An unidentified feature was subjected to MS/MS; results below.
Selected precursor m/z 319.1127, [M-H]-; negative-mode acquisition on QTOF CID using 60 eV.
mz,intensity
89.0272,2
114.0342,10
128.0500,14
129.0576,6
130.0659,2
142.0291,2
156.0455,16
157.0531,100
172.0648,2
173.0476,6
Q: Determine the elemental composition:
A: C16H20N2O3S
Q: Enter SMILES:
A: CCC1(CNS(=O)(=O)c2ccc3[nH]c(=O)c(C)cc3c2)CC1
Q: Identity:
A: N-[(1-ethylcyclopropyl)methyl]-3-methyl-2-oxo-1,2-dihydroquinoline-6-sulfonamide
